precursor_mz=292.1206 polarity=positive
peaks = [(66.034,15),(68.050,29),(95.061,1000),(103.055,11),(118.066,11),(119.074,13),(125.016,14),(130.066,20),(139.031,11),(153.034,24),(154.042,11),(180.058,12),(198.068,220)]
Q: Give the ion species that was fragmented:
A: [M+H]+
Q: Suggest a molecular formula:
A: C15H18ClN3O
Q: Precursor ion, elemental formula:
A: C15H19ClN3O+
Q: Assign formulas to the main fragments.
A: 198.068 C10H13ClNO+, 95.061 C5H7N2+
Q: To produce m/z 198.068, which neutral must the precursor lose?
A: C5H6N2
Q: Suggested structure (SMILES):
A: Cc1n[nH]cc1CN1CCOC(c2ccc(Cl)cc2)C1
Q: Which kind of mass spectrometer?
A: Bruker timsTOF Pro 2
Q: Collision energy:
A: stepped 20/40/60 eV
Q: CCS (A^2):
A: 173.8
